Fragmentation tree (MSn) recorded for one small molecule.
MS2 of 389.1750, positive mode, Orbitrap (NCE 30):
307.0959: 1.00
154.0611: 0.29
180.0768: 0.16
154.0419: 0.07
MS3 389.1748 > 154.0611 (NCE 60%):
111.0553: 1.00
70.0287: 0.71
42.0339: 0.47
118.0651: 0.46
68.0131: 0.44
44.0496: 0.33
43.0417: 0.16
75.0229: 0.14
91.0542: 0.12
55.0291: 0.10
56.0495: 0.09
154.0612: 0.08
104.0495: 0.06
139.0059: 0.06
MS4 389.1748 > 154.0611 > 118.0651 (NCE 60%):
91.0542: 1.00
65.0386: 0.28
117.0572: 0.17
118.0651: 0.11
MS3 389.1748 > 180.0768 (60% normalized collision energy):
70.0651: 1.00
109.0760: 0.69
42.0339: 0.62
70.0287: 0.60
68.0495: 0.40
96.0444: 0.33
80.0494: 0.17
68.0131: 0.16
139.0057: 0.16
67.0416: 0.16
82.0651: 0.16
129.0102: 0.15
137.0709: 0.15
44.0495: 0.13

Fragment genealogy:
C20H26ClN4O2+ -(C14H18ClN)-> C6H8N3O2+
C20H26ClN4O2+ -(C12H16ClN)-> C8H10N3O2+
State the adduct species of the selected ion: [M+H]+
What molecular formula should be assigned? C20H25ClN4O2
Connectivity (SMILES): n1(C2CCCCC2)c(=O)cc(N2CCN(c3cccc(Cl)c3)CC2)[nH]c1=O
